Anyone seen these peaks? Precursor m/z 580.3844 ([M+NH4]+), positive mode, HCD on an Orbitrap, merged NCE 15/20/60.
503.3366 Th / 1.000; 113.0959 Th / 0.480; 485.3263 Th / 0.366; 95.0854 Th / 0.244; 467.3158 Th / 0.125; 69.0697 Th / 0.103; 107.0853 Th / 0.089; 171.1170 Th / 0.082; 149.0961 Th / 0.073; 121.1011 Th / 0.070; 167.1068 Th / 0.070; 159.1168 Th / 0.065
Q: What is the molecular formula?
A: C32H50O8
Q: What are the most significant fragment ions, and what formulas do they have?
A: 503.3366 C30H47O6+, 485.3263 C30H45O5+, 467.3158 C30H43O4+, 171.1170 C13H15+, 113.0959 C7H13O+, 107.0853 C8H11+, 95.0854 C7H11+, 69.0697 C5H9+
Q: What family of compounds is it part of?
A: Steroids and steroid derivatives / Cucurbitacins
Q: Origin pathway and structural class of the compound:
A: Terpenoids > Triterpenoids
Q: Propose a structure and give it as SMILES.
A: CC12CC(O)C(C(C)(O)C(=O)CCC(C)(C)OC(C)=O)C1(C)CC(=O)C1(C)C3CC(O)C(O)C(C)(C)C3=CCC12
Q: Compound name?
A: Cucurbitacin IIa
Q: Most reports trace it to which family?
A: Cucurbitaceae
